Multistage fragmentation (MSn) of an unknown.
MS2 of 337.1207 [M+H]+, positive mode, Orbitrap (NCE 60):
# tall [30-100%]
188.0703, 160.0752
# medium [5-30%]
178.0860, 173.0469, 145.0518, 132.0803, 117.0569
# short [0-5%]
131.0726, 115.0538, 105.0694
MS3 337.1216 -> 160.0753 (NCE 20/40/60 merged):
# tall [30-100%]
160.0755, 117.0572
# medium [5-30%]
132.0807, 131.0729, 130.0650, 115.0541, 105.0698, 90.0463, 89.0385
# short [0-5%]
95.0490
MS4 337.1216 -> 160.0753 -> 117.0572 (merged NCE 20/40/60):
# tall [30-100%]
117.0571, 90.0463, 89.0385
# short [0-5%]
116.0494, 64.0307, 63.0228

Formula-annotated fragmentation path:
C16H21N2O4S+ -(C6H11NO3S)-> C10H10NO+ -(C2H3O)-> C8H7N+
1. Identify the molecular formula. C16H20N2O4S
2. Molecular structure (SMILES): CC1(C)C(=O)Nc2ccc(C(=O)N3CCC(S(C)(=O)=O)C3)cc21
